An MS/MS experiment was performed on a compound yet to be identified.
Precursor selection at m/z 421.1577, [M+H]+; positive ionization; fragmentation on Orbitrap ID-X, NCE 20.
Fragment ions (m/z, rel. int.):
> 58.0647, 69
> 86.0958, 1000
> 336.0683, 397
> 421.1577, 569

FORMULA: C24H24N2O3S
NAME: SZL P1-41
SMILES: CCc1cc2c(=O)c(-c3nc4ccccc4s3)coc2c(CN2CCCCC2)c1O
